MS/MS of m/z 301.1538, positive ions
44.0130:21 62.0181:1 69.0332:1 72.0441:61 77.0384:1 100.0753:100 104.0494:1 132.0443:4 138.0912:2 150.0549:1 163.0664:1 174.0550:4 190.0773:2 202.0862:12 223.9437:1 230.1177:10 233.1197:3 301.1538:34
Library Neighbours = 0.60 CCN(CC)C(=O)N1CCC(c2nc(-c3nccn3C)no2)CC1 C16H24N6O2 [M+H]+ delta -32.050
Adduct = [M+H]+
Formula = C17H20N2O3
Groups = carbamate, benzene ring, pyridine
Smiles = CCN(CC)C(=O)Oc1cc(=O)n2c3c(cccc13)CCC2
Instrument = Orbitrap ID-X, MSn scans merged into one pseudo-MS2
Collision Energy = stepped or merged NCE 20/30/40/60
